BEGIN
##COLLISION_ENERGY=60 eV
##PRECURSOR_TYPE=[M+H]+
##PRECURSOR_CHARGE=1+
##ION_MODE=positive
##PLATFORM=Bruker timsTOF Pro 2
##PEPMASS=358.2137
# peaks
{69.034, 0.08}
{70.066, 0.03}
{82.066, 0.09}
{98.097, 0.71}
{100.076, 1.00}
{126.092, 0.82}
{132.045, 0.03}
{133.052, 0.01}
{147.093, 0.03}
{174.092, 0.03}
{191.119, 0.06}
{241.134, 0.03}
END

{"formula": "C20H27N3O3", "smiles": "C(C(=O)Nc1cccc(N2CCCCC2=O)c1)C(C)N1CCCCC1=O", "name": "3-(2-oxopiperidin-1-yl)-N-[3-(2-oxopiperidin-1-yl)phenyl]butanamide"}
